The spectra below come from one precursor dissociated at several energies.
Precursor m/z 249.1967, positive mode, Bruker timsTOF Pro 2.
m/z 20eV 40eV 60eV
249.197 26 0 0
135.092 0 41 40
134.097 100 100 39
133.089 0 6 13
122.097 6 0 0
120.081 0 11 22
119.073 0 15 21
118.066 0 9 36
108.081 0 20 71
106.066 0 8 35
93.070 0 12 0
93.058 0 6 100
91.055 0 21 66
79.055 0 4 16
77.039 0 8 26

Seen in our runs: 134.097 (C9H12N+) tops the low-energy scan, 93.058 (C6H7N+) tops the high-energy scan.
Question: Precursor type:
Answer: [M+H]+
Question: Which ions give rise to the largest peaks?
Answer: 135.092 C8H11N2+; 134.097 C9H12N+; 133.089 C9H11N+; 120.081 C8H10N+; 119.073 C8H9N+; 118.066 C8H8N+; 108.081 C7H10N+; 106.066 C7H8N+
Question: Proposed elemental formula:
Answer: C15H24N2O
Question: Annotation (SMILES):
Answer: CC(C)CCC(=O)NCc1cccc(N(C)C)c1
